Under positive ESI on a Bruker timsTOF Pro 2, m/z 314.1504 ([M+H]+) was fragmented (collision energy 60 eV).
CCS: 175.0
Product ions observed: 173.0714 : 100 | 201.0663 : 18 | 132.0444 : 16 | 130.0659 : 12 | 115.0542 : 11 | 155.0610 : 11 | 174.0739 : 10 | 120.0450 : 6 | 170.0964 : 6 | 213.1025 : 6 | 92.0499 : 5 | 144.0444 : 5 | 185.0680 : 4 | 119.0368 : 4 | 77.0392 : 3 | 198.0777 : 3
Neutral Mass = 313.1426
Fragments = 213.1025 C13H13N2O+, 201.0663 C11H9N2O2+, 173.0714 C10H9N2O+, 155.0610 C10H7N2+, 144.0444 C9H6NO+, 92.0499 C6H6N+, 77.0392 C6H5+
Diagnostic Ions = 77.0392 = phenyl
Formula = C17H19N3O3
Groups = amide, alcohol, benzene ring, pyrimidine
Smiles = O=C(CCc1nc2ccccc2c(=O)n1C1CC1)N1CC(O)C1
